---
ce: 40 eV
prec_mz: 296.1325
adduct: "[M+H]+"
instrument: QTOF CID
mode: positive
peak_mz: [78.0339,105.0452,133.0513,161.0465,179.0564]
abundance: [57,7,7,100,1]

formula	C13H15F2N5O
groups	amide, pyridine, piperidine
smiles	Cn1nnc2c(C(=O)N3CCCCC3C(F)F)ccnc21
